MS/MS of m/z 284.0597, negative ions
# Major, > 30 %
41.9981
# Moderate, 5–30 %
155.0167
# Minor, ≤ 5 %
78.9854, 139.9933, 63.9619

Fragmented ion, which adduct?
[M-H]-
Possible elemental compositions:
C12H15NO5S (-0.4 ppm), C8H11F4N5S (-0.5 ppm), C14H12N3O2P (+0.9 ppm), C10H12ClF4N3 (+4.9 ppm); 15 CHNOPSFCl formulas within 5 ppm
Assigned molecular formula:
C12H15NO5S
Is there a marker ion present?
41.9981 = cyanate
Which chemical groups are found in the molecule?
carboxylic acid; amide; sulfone; benzene ring
Structure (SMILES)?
CC(CNC(=O)c1ccc(S(C)(=O)=O)cc1)C(=O)O
MS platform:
Orbitrap ID-X
Energy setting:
NCE 60
